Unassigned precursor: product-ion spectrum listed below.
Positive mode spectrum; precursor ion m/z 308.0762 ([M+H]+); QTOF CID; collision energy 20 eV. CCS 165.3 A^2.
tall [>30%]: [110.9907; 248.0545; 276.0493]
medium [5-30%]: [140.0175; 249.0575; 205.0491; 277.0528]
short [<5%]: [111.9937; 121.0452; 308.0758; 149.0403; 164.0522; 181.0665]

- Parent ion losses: CH4O (methanol) to 276.0493
- State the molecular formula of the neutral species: C15H14FNO3S
- Give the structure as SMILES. COC(=O)C(CNC(=O)c1cccs1)c1ccc(F)cc1
